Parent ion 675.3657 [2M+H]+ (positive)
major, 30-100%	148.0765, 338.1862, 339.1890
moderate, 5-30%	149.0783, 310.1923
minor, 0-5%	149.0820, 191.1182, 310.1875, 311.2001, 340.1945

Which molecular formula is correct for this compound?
C20H23N3O2
Peak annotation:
338.1862 C20H24N3O2+; 310.1923 C19H24N3O+; 148.0765 C9H10NO+
Functional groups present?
amide, lactam, aniline nitrogen, benzene ring, piperazine
Structure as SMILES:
c1(C(=O)N2CCNC(=O)C2c2ccccc2C)ccc(N(C)C)cc1
Known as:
4-[4-(dimethylamino)benzoyl]-3-(2-methylphenyl)piperazin-2-one
Which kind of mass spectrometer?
Bruker timsTOF Pro 2
Energy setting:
20/40/60 eV combined
CCS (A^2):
265.1
